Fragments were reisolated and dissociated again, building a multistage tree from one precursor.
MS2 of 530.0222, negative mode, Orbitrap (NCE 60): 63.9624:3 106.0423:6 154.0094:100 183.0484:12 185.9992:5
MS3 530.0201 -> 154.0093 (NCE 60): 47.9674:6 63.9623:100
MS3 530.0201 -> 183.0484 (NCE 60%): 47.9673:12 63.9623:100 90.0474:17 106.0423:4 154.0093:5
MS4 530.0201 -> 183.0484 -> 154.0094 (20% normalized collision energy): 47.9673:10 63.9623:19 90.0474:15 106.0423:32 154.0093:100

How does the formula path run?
C23H17Cl2F3NO4S- -(C14H6Cl2F3NO2)-> C9H11O2S- -(C2H5)-> C7H6O2S-
{"adduct": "[M-H]-", "formula": "C23H18Cl2F3NO4S", "smiles": "CCS(=O)(=O)c1ccc(CC(=O)Nc2cc(Cl)c(-c3ccccc3OC(F)(F)F)c(Cl)c2)cc1"}
